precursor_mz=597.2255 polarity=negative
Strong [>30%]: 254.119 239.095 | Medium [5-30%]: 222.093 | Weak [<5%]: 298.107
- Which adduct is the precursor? [2M-H]-
- Neutral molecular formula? C17H17NO4
- Annotate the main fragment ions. 298.107 C17H16NO4-; 254.119 C16H16NO2-; 222.093 C15H12NO-
- Name: 2-{3-[(2R)-2-methoxy-2-phenylacetamido]phenyl}acetic acid
- Canonical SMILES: COC(C(=O)Nc1cccc(CC(=O)O)c1)c1ccccc1
- Which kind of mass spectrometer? Bruker timsTOF Pro 2
- Energy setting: 40 eV
- Collision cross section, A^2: 247.8
